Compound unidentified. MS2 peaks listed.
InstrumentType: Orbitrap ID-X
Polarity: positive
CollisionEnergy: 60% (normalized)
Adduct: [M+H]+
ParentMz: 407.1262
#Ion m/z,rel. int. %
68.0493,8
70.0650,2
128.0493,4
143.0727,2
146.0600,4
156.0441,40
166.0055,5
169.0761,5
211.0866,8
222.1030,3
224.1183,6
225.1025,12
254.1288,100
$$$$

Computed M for [M+H]+: 407.1262 - 1.0073 = 406.1189
5 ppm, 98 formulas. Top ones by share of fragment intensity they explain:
C20H15FN6O3 -0.1 ppm, 100%
C17H20Cl2N8 +0.3 ppm, 100%
C22H19ClN4O2 -1.8 ppm, 100%
Tie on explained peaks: C22H19ClN4O2 vs C17H20Cl2N8. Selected C22H19ClN4O2 at -1.8 ppm, RDBE 15.
Product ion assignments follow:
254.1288 C15H16N3O+, loss of C7H4ClNO
225.1025 C14H13N2O+, loss of C8H7ClN2O
224.1183 C14H14N3+, loss of C8H6ClNO2
211.0866 C13H11N2O+, loss of C9H9ClN2O
169.0761 C11H9N2+, loss of C11H11ClN2O2
166.0055 C8H5ClNO+, loss of C14H15N3O
156.0441 C10H6NO+, loss of C12H14ClN3O
128.0493 C9H6N+, loss of C13H14ClN3O2
68.0493 C4H6N+, loss of C18H14ClN3O2
Correct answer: CN(C(=O)c1ccc2ncccc2c1)C1CN(Cc2noc3ccc(Cl)cc23)C1 with formula C22H19ClN4O2
